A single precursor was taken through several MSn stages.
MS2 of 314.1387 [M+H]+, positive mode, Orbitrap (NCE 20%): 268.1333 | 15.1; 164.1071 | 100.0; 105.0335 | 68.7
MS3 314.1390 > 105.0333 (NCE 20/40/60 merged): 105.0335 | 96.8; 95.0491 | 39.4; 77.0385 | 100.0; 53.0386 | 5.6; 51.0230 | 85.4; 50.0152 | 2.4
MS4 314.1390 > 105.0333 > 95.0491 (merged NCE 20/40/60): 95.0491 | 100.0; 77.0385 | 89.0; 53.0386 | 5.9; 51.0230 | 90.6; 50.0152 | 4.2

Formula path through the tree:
C18H20NO4+ -(C11H15NO3)-> C7H5O+
1. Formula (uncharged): C18H19NO4
2. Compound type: Carboxylic acids and derivatives / Amino acids, peptides, and analogues
3. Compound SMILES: COc1ccccc1CC(C(=O)O)N(C)C(=O)c1ccccc1
